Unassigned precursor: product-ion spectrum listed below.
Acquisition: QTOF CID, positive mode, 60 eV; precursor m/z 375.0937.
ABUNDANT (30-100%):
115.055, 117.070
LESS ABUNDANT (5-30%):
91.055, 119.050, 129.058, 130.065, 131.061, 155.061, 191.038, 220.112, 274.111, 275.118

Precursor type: [M+H]+. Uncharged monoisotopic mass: 374.0856. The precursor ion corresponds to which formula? C19H20ClN2O2S+. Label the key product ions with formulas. 275.118 C18H15N2O+, 129.058 C9H7N+, 91.055 C7H7+. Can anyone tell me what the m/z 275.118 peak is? C18H15N2O+. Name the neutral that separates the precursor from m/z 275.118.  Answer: CH5ClOS. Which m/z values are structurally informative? 91.055 = benzyl/tropylium. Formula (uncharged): C19H19ClN2O2S. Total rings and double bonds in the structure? 11. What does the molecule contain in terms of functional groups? aniline nitrogen; benzene ring; aryl chloride. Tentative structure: Cc1ccc(-c2cnc(CNc3cc(CS(C)=O)ccc3Cl)o2)cc1.
